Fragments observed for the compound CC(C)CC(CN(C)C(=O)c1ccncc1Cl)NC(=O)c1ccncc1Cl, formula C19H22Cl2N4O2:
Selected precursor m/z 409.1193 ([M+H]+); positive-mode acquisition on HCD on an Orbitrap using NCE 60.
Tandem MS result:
139.9896 100
55.0540 30
111.9946 21
171.0320 12
114.0103 5
83.0852 4
157.0162 2
84.9837 2
